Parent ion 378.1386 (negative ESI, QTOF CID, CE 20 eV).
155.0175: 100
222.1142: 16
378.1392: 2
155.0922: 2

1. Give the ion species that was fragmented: [M-H]-
2. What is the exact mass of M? 379.1453
3. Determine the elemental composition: C19H25NO5S
4. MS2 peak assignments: 222.1142 C12H16NO3-; 155.0175 C7H7O2S-
5. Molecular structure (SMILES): Cc1ccc(S(=O)(=O)CCC(=O)N2C(C(=O)O)CC3CCCCC32)cc1
